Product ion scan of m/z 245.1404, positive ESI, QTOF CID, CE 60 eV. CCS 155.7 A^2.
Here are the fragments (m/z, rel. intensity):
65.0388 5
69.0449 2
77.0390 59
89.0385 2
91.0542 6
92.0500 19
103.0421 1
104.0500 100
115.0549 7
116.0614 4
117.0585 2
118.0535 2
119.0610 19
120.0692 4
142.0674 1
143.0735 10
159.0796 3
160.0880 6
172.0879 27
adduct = [M+H]+
neutral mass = 244.1324
formula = C13H16N4O
diagnostic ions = 77.0390 = phenyl
name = N-[2-(3-phenyl-1H-1,2,4-triazol-5-yl)ethyl]propanamide
smiles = CCC(=O)NCCc1nc(-c2ccccc2)n[nH]1
